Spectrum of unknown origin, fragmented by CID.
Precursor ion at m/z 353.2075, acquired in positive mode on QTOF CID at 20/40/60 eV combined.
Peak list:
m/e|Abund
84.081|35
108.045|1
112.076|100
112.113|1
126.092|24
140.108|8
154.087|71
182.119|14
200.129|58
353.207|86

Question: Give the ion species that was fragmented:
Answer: [M+H]+
Question: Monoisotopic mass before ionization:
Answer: 352.1998
Question: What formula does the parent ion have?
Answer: C18H29N2O5+
Question: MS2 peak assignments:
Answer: 200.129 C10H18NO3+, 154.087 C8H12NO2+, 126.092 C7H12NO+, 112.076 C6H10NO+, 84.081 C5H10N+
Question: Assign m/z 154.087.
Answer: C8H12NO2+
Question: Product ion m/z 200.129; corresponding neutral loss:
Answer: C8H11NO2
Question: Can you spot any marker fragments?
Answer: 84.081 = tetrahydropyridinium (piperidine type)
Question: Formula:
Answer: C18H28N2O5
Question: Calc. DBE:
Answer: 6
Question: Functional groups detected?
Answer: ester; amide; methoxy; piperidine
Question: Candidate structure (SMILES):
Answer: COC(=O)C1CC2C(CCC(C)N2C(=O)C2CCCN(C(C)=O)C2)O1
